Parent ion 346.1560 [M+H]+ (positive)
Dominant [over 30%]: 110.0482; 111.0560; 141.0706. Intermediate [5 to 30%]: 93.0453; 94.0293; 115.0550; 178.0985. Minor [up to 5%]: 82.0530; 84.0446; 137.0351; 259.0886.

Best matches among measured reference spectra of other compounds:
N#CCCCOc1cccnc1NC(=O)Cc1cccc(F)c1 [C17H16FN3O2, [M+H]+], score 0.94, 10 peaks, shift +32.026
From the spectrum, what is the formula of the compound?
C21H19N3O2
What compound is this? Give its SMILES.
N#CCCCOc1cccnc1NC(=O)Cc1cccc2ccccc12
Which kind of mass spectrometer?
Bruker timsTOF Pro 2
Which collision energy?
60 eV
Collision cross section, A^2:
177.1
